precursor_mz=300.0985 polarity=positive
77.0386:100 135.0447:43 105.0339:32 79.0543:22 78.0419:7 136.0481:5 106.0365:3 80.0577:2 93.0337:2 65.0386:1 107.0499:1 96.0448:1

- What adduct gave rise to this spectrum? [M+H]+
- Formula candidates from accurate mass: C15H13N3O4 (+2.1 ppm), C12H17ClF3NO2 (+4.1 ppm), C13H18FN3S2 (-4.7 ppm), C15H13F4NO (-7.0 ppm), C10H19F2N3OS2 (-8.5 ppm); 39 CHNOPSFCl formulas within 10 ppm
- What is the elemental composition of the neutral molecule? C15H13N3O4
- Deduce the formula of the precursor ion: C15H14N3O4+
- Assign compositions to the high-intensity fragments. 135.0447 C8H7O2+; 105.0339 C7H5O+; 79.0543 C6H7+; 77.0386 C6H5+
- Which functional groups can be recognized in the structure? benzene ring, furan
- Canonical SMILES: Cc1occc1-c1nnc(NCc2cccc3c2OCO3)o1
- Instrument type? Bruker timsTOF Pro 2
- Which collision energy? 60 eV
- Collision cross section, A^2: 167.3
